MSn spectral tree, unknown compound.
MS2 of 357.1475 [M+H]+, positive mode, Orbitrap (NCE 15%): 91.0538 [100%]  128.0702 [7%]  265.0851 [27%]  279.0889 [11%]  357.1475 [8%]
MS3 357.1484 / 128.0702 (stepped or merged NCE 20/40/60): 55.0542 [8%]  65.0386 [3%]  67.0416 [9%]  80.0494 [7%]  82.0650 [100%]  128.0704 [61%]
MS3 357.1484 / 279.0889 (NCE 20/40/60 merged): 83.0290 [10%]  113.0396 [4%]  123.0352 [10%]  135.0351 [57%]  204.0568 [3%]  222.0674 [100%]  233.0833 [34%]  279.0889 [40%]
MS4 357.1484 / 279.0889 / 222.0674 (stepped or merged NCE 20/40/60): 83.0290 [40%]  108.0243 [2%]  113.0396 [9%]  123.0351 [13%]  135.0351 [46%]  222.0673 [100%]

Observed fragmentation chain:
C16H25N2O5S+, minus C10H15NO3S gives C6H10NO2+
Molecular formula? C16H24N2O5S
Report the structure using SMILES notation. COCCN(Cc1ccccc1)S(=O)(=O)N1CCC(C(=O)O)CC1
